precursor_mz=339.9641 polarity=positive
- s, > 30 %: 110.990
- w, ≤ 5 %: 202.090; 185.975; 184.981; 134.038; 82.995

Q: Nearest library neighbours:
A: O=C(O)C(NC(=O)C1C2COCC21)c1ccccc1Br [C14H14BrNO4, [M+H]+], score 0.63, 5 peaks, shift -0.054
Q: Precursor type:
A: [M+H]+
Q: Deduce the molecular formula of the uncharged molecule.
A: C13H10BrNO3S
Q: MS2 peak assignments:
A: 110.990 C5H3OS+
Q: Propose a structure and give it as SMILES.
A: O=C(NC(C(=O)O)c1ccc(Br)cc1)c1ccsc1
Q: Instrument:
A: Bruker timsTOF Pro 2
Q: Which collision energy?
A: 40 eV
Q: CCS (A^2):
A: 167.4
